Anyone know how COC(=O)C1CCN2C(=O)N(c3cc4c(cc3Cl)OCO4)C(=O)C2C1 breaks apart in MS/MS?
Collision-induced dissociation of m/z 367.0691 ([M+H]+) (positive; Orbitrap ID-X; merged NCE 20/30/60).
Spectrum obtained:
msms = [(55.054, 19), (82.065, 100), (84.080, 18), (110.060, 46), (115.123, 7), (139.989, 13), (142.086, 39), (167.984, 22), (197.994, 7), (255.076, 9), (307.048, 14), (367.069, 19)]
